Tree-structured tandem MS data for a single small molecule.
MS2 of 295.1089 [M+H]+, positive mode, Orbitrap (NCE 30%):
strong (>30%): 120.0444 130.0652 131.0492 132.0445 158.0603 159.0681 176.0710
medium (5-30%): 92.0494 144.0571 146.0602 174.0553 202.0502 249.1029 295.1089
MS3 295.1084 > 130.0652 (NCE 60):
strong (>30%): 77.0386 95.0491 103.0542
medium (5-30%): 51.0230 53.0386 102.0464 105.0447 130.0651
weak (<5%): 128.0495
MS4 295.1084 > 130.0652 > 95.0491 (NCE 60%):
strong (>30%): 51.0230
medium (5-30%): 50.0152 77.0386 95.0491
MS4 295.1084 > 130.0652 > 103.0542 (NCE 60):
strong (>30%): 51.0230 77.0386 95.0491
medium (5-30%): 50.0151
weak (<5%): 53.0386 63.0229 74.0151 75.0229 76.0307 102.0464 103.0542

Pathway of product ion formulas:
C17H15N2O3+ -(C8H7NO3)-> C9H8N+ -(CHN)-> C8H7+
FORMULA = C17H14N2O3
NAME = PHCCC
SMILES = O=C(Nc1ccccc1)C12CC1C(=NO)c1ccccc1O2
